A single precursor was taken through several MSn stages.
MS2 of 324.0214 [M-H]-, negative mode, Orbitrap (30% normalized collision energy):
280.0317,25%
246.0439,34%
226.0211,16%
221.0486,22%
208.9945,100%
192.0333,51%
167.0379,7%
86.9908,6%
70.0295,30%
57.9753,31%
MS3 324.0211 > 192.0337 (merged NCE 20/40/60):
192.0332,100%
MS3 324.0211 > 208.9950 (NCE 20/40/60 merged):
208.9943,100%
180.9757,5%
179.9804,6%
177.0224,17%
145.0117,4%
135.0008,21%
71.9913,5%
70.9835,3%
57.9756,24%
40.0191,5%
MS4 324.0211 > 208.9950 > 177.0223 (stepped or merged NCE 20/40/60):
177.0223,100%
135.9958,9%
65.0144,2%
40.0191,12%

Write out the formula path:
C13H11ClN3O3S- -(C4H4O3S)-> C9H7ClN3-
C13H11ClN3O3S- -(C4H5NO3)-> C9H6ClN2S- -(S)-> C9H6ClN2-
{"formula": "C13H12ClN3O3S", "smiles": "CC(=NNC1=NC(=O)C(CC(=O)O)S1)c1ccc(Cl)cc1"}
